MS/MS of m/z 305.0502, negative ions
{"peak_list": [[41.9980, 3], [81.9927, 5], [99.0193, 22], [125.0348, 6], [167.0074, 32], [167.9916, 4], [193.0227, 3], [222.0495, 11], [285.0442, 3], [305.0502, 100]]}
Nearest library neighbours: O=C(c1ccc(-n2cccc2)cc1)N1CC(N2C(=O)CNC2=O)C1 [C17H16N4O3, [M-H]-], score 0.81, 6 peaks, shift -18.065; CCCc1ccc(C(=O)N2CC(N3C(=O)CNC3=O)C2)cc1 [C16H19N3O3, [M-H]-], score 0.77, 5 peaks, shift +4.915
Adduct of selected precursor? [M-H]-
State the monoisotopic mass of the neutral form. 306.0587
Neutral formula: C13H11FN4O2S
Main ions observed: 285.0442 C13H9N4O2S-; 222.0495 C10H9FN3S-; 167.0074 C7H4FN2S-; 125.0348 C5H5N2O2-; 99.0193 C3H3N2O2-; 81.9927 C3NO2-; 41.9980 CNO-
Which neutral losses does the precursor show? FH (hydrogen fluoride) to 285.0442
Do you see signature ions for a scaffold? 41.9980 = cyanate
Substructures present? imide; urea; benzene ring; thiazole; aryl fluoride
SMILES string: O=C1CNC(=O)N1C1CN(c2nc3c(F)cccc3s2)C1
Compound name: 3-[1-(4-Fluoro-1,3-benzothiazol-2-yl)azetidin-3-yl]imidazolidine-2,4-dione
Instrument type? Orbitrap ID-X
Which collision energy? 20% (normalized)
